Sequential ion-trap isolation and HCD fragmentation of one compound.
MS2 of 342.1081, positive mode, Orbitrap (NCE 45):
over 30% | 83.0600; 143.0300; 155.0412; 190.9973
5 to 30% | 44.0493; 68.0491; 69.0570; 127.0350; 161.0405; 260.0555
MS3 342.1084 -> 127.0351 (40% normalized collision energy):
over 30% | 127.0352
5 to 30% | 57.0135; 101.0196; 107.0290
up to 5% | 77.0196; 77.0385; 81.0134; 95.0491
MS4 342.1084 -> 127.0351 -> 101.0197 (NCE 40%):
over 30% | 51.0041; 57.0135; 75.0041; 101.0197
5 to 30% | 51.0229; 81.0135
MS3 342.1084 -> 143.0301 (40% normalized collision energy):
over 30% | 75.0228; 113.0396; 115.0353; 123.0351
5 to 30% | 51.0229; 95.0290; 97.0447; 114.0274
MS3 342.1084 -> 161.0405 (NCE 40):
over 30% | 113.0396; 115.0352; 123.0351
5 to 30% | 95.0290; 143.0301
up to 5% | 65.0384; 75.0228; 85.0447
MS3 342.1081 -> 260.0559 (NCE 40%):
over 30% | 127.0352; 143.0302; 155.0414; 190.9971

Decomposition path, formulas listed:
C15H18F2N3O2S+ -(C8H13N3O2S)-> C7H5F2+ -(C2H2)-> C5H3F2+
C15H18F2N3O2S+ -(C4H6N2)-> C11H12F2NO2S+
adduct	[M+H]+
formula	C15H17F2N3O2S
smiles	Cc1cnn(C2CCN(S(=O)(=O)c3cc(F)c(C)cc3F)C2)c1
name	1-[1-(2,5-difluoro-4-methylbenzenesulfonyl)pyrrolidin-3-yl]-4-methyl-1H-pyrazole
